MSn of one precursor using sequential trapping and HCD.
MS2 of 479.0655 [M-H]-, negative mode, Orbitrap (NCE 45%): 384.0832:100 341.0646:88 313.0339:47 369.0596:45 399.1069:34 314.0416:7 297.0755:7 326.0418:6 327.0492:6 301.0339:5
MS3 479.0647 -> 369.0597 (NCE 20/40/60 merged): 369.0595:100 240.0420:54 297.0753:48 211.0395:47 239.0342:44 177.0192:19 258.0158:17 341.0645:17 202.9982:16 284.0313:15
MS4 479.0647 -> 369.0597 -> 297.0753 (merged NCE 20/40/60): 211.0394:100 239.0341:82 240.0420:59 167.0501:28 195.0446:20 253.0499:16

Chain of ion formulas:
C21H19O11S- -(C2H6O3S)-> C19H13O8- -(C2O3)-> C17H13O5-
Composition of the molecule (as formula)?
C21H20O11S
Q: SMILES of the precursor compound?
COc1c2c(c(O)c3c(=O)c4c(OC)c(OS(=O)(=O)O)ccc4oc13)C1CCCC(C)(O2)O1
